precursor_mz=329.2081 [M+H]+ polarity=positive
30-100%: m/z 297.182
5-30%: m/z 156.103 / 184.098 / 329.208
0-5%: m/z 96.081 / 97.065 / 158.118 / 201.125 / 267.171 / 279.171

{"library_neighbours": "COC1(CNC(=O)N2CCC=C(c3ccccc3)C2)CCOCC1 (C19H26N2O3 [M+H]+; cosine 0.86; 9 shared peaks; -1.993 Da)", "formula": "C16H28N2O5", "neutral_losses": "CH4O (methanol) to 297.182", "rdbe": "4", "groups": "ester; methoxy; urea; pyrrolidine", "smiles": "C1CC(CNC(=O)N2CC(C)C(C)(C(=O)OC)C2)(OC)CCO1", "instrument": "Bruker timsTOF Pro 2", "collision_energy": "20 eV", "ccs": "180.2"}
